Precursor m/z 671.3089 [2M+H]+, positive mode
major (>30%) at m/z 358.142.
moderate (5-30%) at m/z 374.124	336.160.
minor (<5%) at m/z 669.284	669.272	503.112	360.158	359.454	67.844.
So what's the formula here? C21H21NO3. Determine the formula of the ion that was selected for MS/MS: C42H43N2O6+. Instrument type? Bruker timsTOF Pro 2. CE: 20 eV. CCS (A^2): 241.1.
